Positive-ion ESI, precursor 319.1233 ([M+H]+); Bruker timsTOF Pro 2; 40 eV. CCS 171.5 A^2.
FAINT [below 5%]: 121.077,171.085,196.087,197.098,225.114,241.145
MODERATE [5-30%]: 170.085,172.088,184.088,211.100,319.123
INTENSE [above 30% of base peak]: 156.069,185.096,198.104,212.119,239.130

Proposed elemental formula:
C15H18N4O2S
Deduced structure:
CS(=O)(=O)N1CCN(c2ccnc(-c3ccccc3)n2)CC1
